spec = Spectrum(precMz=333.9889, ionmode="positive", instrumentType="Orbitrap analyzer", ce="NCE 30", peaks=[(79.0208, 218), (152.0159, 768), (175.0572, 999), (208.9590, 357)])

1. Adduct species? [M+H]+
2. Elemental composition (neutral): C15H12BrNOS
